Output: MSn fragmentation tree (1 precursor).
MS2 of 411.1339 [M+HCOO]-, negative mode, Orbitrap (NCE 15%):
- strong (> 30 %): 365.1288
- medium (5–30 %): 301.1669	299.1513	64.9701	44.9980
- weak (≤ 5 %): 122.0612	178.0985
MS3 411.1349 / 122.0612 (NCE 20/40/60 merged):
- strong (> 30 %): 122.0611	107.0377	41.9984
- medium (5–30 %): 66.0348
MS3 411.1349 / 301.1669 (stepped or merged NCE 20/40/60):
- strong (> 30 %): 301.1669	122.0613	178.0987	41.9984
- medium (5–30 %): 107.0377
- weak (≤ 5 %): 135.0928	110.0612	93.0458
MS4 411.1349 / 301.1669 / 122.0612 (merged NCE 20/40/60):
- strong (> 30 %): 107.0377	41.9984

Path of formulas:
C17H23N4O6S-, minus C10H15N3O5S gives C7H8NO-
C17H23N4O6S-, minus CH2O4S gives C16H21N4O2-, minus C9H13N3O gives C7H8NO-
{"formula": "C16H22N4O4S", "smiles": "CC(C)Nc1ccc(C(=O)N2CC3(C2)C(C(N)=O)CCS3(=O)=O)cn1"}
